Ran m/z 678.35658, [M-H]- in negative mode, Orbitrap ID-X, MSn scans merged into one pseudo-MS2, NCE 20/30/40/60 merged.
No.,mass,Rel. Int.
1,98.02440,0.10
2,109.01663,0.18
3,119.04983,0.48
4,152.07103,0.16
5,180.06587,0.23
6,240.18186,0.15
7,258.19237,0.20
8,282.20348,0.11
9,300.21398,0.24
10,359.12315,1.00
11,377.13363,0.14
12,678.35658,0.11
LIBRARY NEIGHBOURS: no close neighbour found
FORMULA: C30H49N9O9
FRAGMENTS: 300.21398 C12H26N7O2-; 258.19237 C11H24N5O2-; 180.06587 C9H10NO3-; 152.07103 C8H10NO2-; 119.04983 C8H7O-
CLASS: Carboxylic acids and derivatives / Amino acids, peptides, and analogues
NAME: Thymopentin
SMILES: CC(C)C(NC(=O)C(CC(=O)O)NC(=O)C(CCCCN)NC(=O)C(N)CCCN=C(N)N)C(=O)NC(Cc1ccc(O)cc1)C(=O)O
